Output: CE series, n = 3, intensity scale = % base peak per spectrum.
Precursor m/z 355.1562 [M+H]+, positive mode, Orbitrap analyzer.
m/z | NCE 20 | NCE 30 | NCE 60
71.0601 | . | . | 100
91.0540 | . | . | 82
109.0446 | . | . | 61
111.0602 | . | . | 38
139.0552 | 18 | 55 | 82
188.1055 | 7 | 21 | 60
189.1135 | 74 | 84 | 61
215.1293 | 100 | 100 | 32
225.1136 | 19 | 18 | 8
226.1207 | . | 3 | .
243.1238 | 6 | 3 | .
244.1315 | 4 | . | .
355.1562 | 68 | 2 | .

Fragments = 225.1136 C13H13N4+; 215.1293 C12H15N4+; 189.1135 C10H13N4+; 188.1055 C10H12N4+; 139.0552 C8H8FO+; 111.0602 C7H8F+; 109.0446 C7H6F+; 91.0540 C7H7+
Formula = C19H19FN4O2
Smiles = CCc1nc(-c2ccccc2NC(=O)C(C)Oc2ccccc2F)n[nH]1
Name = N-[2-(3-ethyl-1H-1,2,4-triazol-5-yl)phenyl]-2-(2-fluorophenoxy)propanamide
